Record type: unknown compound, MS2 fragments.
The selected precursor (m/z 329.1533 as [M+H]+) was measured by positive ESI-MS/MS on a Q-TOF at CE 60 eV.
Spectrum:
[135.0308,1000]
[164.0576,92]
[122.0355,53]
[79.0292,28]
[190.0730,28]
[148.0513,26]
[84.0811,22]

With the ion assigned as [M+H]+, the free molecule has mass 329.1533 - 1.0073 = 328.1460.
We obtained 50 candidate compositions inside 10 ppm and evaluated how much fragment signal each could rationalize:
C13H18F2N6O2 +0.3 ppm, 100%
C15H24N2O4S +1.1 ppm, 100%
C14H22FN4O2P -1.3 ppm, 100%
C16H17FN6O +3.8 ppm, 100%
C11H17F5N6 +7.7 ppm, 100%
Explained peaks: C16H17FN6O ties C11H17F5N6. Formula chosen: C16H17FN6O (+3.8 ppm, RDBE 11).
Proposed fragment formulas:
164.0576 C6H6N5O+, loss of C10H12FN
135.0308 C5H3N4O+, loss of C11H15FN2
The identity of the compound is O=c1nc(N2CCC(Nc3ccc(F)cc3)CC2)[nH]c2[nH]ncc12, formula C16H17FN6O.
